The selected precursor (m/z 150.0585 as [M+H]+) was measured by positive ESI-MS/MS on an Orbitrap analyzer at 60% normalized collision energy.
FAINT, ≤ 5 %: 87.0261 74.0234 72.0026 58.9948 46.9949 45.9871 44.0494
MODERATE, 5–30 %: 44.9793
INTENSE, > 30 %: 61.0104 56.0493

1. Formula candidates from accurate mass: C3H5F2N5 (-0.5 ppm), C5H11NO2S (+1.2 ppm)
2. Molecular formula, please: C5H11NO2S
3. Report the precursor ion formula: C5H12NO2S+
4. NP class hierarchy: Amino acids and Peptides > Small peptides
5. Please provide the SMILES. CSCCC(N)C(=O)O
6. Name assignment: L-methionine
7. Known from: Caenorhabditis elegans, Homo sapiens and 20 more
